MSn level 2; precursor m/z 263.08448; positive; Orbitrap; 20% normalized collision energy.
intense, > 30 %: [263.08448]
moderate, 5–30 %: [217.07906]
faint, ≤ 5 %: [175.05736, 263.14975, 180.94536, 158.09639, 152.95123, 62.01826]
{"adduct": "[M+H]+", "neutral_mass": "262.0776", "formula": "C13H14N2O2S", "fragments": "217.07906 C12H13N2S+", "neutral_losses": "CH2O2 (formic acid (or H2O + CO)) to 217.07906", "smiles": "Cc1ccc(-c2nc(N)sc2CC(=O)O)cc1C"}
